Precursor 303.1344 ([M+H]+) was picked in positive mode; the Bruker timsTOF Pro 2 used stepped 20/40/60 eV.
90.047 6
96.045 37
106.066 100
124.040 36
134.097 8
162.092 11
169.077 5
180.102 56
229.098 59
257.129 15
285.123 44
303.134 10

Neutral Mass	302.1267
Candidate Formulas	C16H18N2O4 (+1.5 ppm), C13H19FN2O5 (-2.2 ppm), C14H20F2N2OS (+2.3 ppm), C11H24FO6P (-7.7 ppm); 41 CHNOPSFCl formulas within 10 ppm
Formula	C16H18N2O4
Smiles	Cc1cc(CC(=O)Nc2ccc(CC(C)C(=O)O)cc2)no1
Name	2-methyl-3-{4-[2-(5-methyl-1,2-oxazol-3-yl)acetamido]phenyl}propanoic acid
